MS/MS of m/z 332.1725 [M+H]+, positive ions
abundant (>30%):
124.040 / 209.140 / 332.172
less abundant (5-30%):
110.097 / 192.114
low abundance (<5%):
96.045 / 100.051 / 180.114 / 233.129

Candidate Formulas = C16H21N5O3 (+2.4 ppm), C14H26N3O4P (-2.6 ppm), C16H29NO2S2 (+3.8 ppm), C10H23F2N5O5 (-4.5 ppm), C12H27ClFN3O4 (-6.6 ppm); 36 CHNOPSFCl formulas within 10 ppm
Formula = C16H21N5O3
Smiles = Cn1c(C2C(C3CC3)CCN2C(=O)CCc2ccon2)n[nH]c1=O
Instrument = Bruker timsTOF Pro 2
Collision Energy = 20 eV
